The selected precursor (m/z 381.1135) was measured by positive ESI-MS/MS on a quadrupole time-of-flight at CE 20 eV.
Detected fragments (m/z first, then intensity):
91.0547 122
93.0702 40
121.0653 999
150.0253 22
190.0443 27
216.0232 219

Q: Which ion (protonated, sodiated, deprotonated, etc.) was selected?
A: [M+H]+
Q: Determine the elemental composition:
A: C18H16N6O2S
Q: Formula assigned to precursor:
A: C18H17N6O2S+
Q: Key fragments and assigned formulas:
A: 121.0653 C8H9O+, 93.0702 C7H9+, 91.0547 C7H7+
Q: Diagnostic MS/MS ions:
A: 91.0547 = benzyl/tropylium
Q: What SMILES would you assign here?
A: COc1ccccc1CNC(=O)CSc1nc2ccccc2c2nnnn12
Q: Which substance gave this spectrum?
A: N-[(2-methoxyphenyl)methyl]-2-{[1,2,3,4]tetrazolo[1,5-c]quinazolin-5-ylsulfanyl}acetamide
